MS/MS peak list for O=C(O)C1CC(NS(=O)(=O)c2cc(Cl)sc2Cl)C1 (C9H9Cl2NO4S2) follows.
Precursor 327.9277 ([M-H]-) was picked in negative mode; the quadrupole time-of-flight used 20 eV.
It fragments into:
327.928 100% C9H8Cl2NO4S2-
283.939 15% C8H8Cl2NO2S2-
247.961 8% C8H7ClNO2S2-
229.891 44% C4H2Cl2NO2S2-
214.880 49% C4HCl2O2S2-
183.999 7%
180.919 11% C4H2ClO2S2-
150.917 13% C4HCl2S-
148.022 7%
114.941 18% C4ClS-
